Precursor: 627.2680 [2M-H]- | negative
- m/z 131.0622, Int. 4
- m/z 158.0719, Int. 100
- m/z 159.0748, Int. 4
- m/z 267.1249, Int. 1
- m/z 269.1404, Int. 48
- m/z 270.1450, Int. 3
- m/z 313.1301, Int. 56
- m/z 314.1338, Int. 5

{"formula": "C16H18N4O3", "fragments": "313.1301 C16H17N4O3-; 269.1404 C15H17N4O-; 158.0719 C9H8N3-", "groups": "carboxylic acid, amide, benzene ring", "smiles": "Cc1cc(-n2cncn2)ccc1C(=O)NC1(C(=O)O)CCCC1", "instrument": "Bruker timsTOF Pro 2", "collision_energy": "60 eV", "ccs": "247.7"}
